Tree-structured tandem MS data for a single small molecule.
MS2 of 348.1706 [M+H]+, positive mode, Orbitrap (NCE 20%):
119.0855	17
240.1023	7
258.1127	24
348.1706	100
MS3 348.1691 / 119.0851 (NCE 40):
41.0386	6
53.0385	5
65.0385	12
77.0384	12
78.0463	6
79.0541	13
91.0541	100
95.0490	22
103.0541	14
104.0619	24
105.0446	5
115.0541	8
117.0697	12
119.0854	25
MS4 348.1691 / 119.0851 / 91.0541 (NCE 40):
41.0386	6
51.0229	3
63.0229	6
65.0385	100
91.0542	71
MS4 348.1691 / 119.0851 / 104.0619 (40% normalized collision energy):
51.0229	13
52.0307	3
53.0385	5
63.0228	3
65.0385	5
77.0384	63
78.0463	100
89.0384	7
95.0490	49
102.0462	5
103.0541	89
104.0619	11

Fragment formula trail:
C21H22N3O2+, minus C12H11N3O2 gives C9H11+, minus C2H4 gives C7H7+
C21H22N3O2+, minus C12H11N3O2 gives C9H11+, minus CH3 gives C8H8+
{"formula": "C21H21N3O2", "smiles": "Cc1ccc(C)c(Cn2cccc(C(=O)Nc3cccc(C)n3)c2=O)c1"}
